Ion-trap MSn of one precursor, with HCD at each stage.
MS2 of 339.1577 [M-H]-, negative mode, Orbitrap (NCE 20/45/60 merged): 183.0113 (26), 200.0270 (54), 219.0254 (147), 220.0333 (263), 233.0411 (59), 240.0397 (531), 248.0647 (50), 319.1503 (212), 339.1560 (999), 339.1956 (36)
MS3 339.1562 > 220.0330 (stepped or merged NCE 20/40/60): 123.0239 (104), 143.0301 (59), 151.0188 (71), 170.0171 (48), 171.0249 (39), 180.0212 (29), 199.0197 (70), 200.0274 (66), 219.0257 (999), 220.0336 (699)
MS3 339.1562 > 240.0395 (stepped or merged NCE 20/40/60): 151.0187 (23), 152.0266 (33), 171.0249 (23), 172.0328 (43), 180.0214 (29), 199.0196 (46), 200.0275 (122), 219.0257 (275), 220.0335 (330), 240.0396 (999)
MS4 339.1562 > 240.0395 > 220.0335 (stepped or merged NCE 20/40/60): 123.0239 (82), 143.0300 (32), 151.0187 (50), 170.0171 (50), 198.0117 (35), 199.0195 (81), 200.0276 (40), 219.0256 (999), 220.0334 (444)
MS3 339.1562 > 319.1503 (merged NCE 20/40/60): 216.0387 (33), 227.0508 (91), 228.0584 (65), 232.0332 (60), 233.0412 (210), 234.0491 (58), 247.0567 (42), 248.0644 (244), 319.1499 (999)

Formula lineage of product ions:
C19H22F3O2- -(FH)-> C19H21F2O2-
FORMULA: C19H23F3O2
NAME: (E/Z)-E64FC26
SMILES: c1c(O)c(O)cc2c1C(=CCCCCCCCC)C=C2C(F)(F)F
